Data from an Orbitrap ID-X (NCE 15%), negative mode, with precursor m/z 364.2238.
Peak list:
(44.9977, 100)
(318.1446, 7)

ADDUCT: [M+HCOO]-
FORMULA: C18H29N3O2
PRECURSOR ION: C19H30N3O4-
NAME: 3-[(1R,2S)-2-cyclohexylcyclopropyl]-1-[(4-methyl-2-propyl-1,3-oxazol-5-yl)methyl]urea
SMILES: CCCc1nc(C)c(CNC(=O)NC2CC2C2CCCCC2)o1
